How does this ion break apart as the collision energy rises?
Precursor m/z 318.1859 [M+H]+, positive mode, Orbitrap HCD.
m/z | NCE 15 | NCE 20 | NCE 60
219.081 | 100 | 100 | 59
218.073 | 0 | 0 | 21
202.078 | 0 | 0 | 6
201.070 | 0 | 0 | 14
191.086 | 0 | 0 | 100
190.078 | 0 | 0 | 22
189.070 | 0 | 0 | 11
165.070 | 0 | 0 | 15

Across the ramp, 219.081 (C16H11O+) is the base peak at the low end and 191.086 (C15H11+) at the high end.
FRAGMENTS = 219.081 C16H11O+, 218.073 C16H10O+, 201.070 C16H9+, 191.086 C15H11+, 190.078 C15H10+, 189.070 C15H9+, 165.070 C13H9+
FORMULA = C22H23NO
SMILES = c1(C=C2C(=O)c3ccccc3C2NC2CCCCC2)ccccc1
NAME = (E/Z)-BCI
